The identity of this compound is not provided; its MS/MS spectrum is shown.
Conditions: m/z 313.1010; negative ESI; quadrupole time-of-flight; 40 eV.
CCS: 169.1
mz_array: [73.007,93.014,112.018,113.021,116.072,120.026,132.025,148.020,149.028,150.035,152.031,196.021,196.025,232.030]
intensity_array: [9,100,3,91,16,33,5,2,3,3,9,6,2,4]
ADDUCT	[M-H]-
FORMULA	C14H16F2N2O4
SMILES	OC(=O)CN(C(=O)CNC(=O)c1ccc(F)cc1F)C(C)C
NAME	2-{2-[(2,4-difluorophenyl)formamido]-N-(propan-2-yl)acetamido}acetic acid
